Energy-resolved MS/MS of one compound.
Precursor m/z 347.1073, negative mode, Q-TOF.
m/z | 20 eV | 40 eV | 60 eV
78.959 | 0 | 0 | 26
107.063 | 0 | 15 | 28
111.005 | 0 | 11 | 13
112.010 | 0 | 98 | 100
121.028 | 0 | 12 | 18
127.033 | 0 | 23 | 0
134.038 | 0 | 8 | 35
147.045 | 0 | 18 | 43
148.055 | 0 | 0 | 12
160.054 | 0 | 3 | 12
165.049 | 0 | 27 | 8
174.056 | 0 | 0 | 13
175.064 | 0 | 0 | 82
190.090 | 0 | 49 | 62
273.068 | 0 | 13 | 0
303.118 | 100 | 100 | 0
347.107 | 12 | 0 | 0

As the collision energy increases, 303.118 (C16H19N2O2S-) gives way to 112.010 (C4H4N2S-) as the dominant ion.
ADDUCT	[M-H]-
FRAGMENTS	303.118 C16H19N2O2S-; 175.064 C10H9NO2-; 165.049 C8H9N2S-; 160.054 C10H8O2-; 147.045 C9H7O2-; 134.038 C8H6O2-; 127.033 C5H7N2S-; 121.028 C7H5O2-
FORMULA	C17H20N2O4S
SMILES	COc1ccc(C2CCCN2Cc2nc(C(=O)O)cs2)c(OC)c1
